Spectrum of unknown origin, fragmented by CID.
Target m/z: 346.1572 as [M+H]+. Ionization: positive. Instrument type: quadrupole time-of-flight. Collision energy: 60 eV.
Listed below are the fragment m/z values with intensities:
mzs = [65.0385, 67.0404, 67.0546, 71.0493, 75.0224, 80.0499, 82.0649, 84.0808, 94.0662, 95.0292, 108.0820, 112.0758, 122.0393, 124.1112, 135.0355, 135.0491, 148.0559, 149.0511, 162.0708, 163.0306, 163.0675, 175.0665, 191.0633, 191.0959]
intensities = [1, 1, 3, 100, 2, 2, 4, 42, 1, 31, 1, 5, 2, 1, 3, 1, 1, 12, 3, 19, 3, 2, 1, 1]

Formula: C18H20FN3O3
Smiles: O=C(C1CCCO1)N1CCCC(c2nc(-c3cccc(F)c3)no2)C1
